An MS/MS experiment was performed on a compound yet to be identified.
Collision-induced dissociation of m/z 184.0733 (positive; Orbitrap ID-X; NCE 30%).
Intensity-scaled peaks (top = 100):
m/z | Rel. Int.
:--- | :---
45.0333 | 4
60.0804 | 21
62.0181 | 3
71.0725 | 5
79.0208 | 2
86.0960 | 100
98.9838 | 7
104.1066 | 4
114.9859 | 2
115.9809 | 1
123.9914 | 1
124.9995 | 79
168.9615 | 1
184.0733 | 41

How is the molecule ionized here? [M]+
Give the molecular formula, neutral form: C5H15NO4P+
Output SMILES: C[N+](C)(C)CCOP(=O)(O)O
Name: phosphocholine
